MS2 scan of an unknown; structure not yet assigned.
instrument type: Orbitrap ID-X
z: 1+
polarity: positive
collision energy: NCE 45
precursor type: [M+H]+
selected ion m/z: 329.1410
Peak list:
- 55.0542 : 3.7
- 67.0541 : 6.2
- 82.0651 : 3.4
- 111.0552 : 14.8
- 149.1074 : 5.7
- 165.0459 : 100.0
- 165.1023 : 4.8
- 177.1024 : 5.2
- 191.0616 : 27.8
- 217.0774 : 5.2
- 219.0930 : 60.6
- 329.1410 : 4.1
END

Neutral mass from [M+H]+: 329.1410 - 1.0073 = 328.1337 Da.
Elemental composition C17H17FN4O2 (+0.5 ppm, RDBE 11), picked from 24 formulas within 5 ppm.
Candidate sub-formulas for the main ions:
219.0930 C12H12FN2O+, loss of C5H6N2O
217.0774 C12H10FN2O+, loss of C5H8N2O
191.0616 C10H8FN2O+, loss of C7H10N2O
177.1024 C10H13N2O+, loss of C7H5FN2O
165.1023 C9H13N2O+, loss of C8H5FN2O
165.0459 C8H6FN2O+, loss of C9H12N2O
149.1074 C9H13N2+, loss of C8H5FN2O2
111.0552 C5H7N2O+, loss of C12H11FN2O
67.0541 C5H7+, loss of C12H11FN4O2
Bond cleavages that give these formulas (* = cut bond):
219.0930 *CC1CCN(c2nc3ccc(F)cc3o2)C1
217.0774 *CC1CCN(c2nc3ccc(F)cc3o2)C1
191.0616 *CCN(C*)c1nc2ccc(F)cc2o1
177.1024 *CCC(C*)COc1ccc(C)nn1
Verdict: C1C(COc2ccc(C)nn2)CCN1c1nc2ccc(F)cc2o1 (formula C17H17FN4O2).
Spatial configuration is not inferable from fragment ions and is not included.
